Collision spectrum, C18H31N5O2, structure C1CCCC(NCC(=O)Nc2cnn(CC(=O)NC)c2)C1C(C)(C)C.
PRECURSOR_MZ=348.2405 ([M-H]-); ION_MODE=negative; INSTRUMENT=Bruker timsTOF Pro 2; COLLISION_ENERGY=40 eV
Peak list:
strong (>30%): 108.0206 [C4H2N3O-] 348.2415 [C18H30N5O2-]
medium (5-30%): 96.0563 [C4H6N3-] 153.0774 [C6H9N4O-] 211.1818 [C12H23N2O-] 264.2077
weak (<5%): 81.0324 291.2181 [C16H27N4O-]
